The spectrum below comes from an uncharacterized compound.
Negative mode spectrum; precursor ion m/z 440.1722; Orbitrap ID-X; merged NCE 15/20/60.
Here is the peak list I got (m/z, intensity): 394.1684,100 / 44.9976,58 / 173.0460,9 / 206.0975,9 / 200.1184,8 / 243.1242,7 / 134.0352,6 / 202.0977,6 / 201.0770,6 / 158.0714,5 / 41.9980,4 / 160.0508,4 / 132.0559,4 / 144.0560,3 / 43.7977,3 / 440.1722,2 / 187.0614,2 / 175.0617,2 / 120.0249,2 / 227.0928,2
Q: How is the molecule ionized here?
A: [M+HCOO]-
Q: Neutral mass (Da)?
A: 395.1758
Q: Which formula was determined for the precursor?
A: C22H23FN5O4-
Q: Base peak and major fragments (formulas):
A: 394.1684 C21H21FN5O2-, 200.1184 C12H14N3-, 173.0460 C8H5N4O-
Q: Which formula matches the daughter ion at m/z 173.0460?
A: C8H5N4O-
Q: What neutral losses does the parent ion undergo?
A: CH2O2 (formic acid from the adduct) to 394.1684
Q: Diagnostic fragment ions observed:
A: 41.9980 = cyanate
Q: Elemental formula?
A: C21H22FN5O2
Q: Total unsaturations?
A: 13
Q: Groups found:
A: amide; aniline nitrogen; benzene ring; pyridine; piperidine; aryl fluoride
Q: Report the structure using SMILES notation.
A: Cc1noc(-c2ccc(N3CCCC(C(=O)NCc4ccc(F)cc4)C3)nc2)n1
